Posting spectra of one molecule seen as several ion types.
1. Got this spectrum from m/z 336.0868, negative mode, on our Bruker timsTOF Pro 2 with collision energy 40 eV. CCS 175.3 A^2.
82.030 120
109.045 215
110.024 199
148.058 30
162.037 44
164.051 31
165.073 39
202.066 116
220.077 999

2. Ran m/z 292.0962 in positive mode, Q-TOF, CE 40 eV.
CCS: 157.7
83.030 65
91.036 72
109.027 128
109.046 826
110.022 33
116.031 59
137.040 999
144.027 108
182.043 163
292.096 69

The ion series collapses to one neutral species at 291.0886 from 336.0868 as [M+HCOO]-, 291.0889 from 292.0962 as [M+H]+.
- Which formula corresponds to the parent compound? C13H13F4NO2
- MS2 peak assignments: from the [M+HCOO]- precursor, 220.077 C12H11FNO2-, 202.066 C12H9FNO-, 110.024 C5H4NO2-, 109.045 C7H6F-, 82.030 C4H4NO-
- Proposed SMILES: Cc1ccc(F)cc1C(=O)N1CCC(O)(C(F)(F)F)C1
